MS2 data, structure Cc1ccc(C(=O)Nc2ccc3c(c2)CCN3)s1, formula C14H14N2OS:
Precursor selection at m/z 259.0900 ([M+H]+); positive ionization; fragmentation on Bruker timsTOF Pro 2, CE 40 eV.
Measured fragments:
large [over 30%]: [133.0763 [C8H9N2+],125.0060 [C6H5OS+]]
medium [5 to 30%]: [97.0112 [C5H5S+]]
small [up to 5%]: [106.0655 [C7H8N+],99.0269 [C5H7S+]]
